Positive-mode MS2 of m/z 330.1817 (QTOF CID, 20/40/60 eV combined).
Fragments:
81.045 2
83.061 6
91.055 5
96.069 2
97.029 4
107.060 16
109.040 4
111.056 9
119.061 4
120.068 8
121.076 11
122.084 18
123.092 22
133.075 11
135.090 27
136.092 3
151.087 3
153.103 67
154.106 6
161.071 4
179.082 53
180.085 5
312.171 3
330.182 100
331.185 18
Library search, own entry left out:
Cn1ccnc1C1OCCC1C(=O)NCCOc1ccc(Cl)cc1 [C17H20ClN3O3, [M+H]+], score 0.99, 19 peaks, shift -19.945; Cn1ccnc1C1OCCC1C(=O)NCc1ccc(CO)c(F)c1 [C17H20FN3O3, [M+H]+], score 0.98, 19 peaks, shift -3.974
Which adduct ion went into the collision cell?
[M+H]+
MONOISOTOPIC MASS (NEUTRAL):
329.1739
Chemical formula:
C18H23N3O3
Molecular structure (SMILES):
Cc1ccc(OCCNC(=O)C2CCOC2c2nccn2C)cc1
Compound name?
(2R,3R)-2-(1-methyl-1H-imidazol-2-yl)-N-[2-(4-methylphenoxy)ethyl]oxolane-3-carboxamide
